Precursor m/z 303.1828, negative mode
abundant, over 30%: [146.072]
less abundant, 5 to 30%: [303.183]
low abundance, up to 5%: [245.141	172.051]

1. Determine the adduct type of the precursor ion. [M-H]-
2. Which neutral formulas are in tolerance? C16H24N4O2 (+0.5 ppm), C9H24N10S (-1.8 ppm), C16H32OS2 (+2.0 ppm), C11H24F4N4O (+4.8 ppm), C15H28O6 (+4.9 ppm); 8 CHNOPSFCl formulas within 5 ppm
3. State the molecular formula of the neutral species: C16H24N4O2
4. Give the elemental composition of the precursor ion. C16H23N4O2-
5. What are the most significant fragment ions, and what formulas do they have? 245.141 C13H17N4O-; 146.072 C8H8N3-
6. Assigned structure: CCCN(CC(C)(C)O)C(=O)Nc1ccn2cc(C)nc2c1
7. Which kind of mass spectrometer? Orbitrap ID-X
8. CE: 20% (normalized)
